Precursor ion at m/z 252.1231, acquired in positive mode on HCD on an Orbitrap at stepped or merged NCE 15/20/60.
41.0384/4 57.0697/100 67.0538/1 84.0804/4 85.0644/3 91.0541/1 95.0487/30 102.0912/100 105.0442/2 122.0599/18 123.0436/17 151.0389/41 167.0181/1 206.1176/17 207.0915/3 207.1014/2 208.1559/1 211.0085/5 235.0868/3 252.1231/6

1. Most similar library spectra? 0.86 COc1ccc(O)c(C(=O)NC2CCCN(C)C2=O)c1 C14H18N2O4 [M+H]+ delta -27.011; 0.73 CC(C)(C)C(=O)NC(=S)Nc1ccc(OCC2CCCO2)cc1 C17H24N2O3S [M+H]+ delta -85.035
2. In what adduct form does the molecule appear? [M+H]+
3. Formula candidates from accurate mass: C13H17NO4 (+0.3 ppm), C11H19F2NOS (+1.1 ppm), C8H18ClN5O2 (+3.7 ppm); 5 CHNOPSFCl formulas within 5 ppm
4. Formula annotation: C13H17NO4
5. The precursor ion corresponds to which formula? C13H18NO4+
6. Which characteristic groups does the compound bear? carboxylic acid; amide; phenol; benzene ring
7. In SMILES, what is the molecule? CC(C)(C)C(=O)NC(C(=O)O)c1ccc(O)cc1
